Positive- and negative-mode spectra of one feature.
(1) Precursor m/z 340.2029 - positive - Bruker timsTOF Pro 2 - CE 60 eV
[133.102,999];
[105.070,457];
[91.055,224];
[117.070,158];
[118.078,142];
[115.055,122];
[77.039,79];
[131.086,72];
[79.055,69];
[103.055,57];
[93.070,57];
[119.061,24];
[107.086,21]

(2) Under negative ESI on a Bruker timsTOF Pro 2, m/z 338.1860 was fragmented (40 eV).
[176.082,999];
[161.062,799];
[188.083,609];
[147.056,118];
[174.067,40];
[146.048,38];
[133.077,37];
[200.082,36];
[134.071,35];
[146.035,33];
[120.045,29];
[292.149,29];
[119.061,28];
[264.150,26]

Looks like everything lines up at 339.1956 from 340.2029 as [M+H]+, 339.1933 from 338.1860 as [M-H]- neutral.
1. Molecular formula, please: C20H25N3O2
2. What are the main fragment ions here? from the [M+H]+ precursor, 133.102 C10H13+; 118.078 C9H10+; 117.070 C9H9+; 105.070 C8H9+; 91.055 C7H7+
3. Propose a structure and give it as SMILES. Cc1cc(C)c(CNc2cc(-c3ccoc3C)nn2CCO)cc1C
4. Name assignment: 2-[3-(2-methylfuran-3-yl)-5-{[(2,4,5-trimethylphenyl)methyl]amino}-1H-pyrazol-1-yl]ethan-1-ol
